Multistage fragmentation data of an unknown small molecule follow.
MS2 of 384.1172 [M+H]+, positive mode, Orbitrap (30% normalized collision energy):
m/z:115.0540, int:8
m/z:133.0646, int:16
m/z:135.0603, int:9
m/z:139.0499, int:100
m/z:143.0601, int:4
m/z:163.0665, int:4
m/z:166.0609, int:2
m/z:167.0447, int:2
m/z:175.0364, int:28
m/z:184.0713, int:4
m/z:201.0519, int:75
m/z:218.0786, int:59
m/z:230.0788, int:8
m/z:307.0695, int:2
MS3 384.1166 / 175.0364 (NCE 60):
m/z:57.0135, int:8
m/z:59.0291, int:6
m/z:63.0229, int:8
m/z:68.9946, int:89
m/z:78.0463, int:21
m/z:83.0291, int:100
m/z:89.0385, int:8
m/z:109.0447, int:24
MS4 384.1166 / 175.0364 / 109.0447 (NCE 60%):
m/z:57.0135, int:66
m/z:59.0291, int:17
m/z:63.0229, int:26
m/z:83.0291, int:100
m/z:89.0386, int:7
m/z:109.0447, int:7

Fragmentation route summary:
C17H17F3N3O4+, minus C9H11N3O3 gives C8H6F3O+
{"formula": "C17H16F3N3O4", "smiles": "COC(=O)c1cnn(CC(=O)NC2(c3ccc(OC(F)(F)F)cc3)CC2)c1"}
